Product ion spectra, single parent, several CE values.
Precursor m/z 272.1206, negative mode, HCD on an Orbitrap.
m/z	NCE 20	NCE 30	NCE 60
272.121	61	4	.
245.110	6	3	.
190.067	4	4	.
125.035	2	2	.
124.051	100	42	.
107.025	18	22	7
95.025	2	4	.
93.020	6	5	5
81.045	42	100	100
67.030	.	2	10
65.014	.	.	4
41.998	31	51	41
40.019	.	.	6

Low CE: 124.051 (C5H6N3O-) most intense. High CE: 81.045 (C4H5N2-) most intense.
ADDUCT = [M-H]-
FRAGMENTS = 124.051 C5H6N3O-; 107.025 C5H3N2O-; 81.045 C4H5N2-; 67.030 C3H3N2-; 41.998 CNO-
FORMULA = C15H16FN3O
SMILES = CC1(c2ccc(F)cc2)CC1NC(=O)Cc1ccn[nH]1
